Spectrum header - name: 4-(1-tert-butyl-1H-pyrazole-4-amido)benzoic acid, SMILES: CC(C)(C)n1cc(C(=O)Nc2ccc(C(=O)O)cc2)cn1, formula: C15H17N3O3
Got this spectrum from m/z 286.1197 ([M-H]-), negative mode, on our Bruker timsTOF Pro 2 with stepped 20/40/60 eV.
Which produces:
# strong
186.0670 [C10H8N3O-] 242.1294 [C14H16N3O-] 286.1192 [C15H16N3O3-]
# medium
67.0308 [C3H3N2-] 92.0508 [C6H6N-]
Collision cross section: 182.1
